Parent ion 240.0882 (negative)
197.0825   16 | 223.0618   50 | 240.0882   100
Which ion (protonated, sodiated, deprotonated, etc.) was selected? [M-H]-. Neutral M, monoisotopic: 241.0964. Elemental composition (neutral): C12H11N5O. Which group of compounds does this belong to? Pyrrolopyrimidines. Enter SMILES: Nc1nc(=O)c2[nH]cc(Cc3cccnc3)c2[nH]1. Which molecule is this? 2-amino-7-(pyridin-3-ylmethyl)-1,5-dihydropyrrolo[3,2-d]pyrimidin-4-one. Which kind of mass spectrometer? Orbitrap ID-X. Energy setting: 20% (normalized).
